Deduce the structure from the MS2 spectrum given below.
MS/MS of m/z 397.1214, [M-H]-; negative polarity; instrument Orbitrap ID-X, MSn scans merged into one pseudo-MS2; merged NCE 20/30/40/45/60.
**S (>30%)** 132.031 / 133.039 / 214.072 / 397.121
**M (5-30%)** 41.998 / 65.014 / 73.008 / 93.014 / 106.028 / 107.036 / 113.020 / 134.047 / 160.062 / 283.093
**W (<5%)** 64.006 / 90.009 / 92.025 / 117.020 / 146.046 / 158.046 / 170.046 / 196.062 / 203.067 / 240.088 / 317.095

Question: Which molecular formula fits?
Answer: C19H16F2N6O2
Question: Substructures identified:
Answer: amide; benzene ring; furan; pyrazole; pyrimidine; aryl fluoride
Question: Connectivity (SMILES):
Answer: O=C(NCCn1ncc2c(NCc3ccco3)ncnc21)c1ccc(F)cc1F
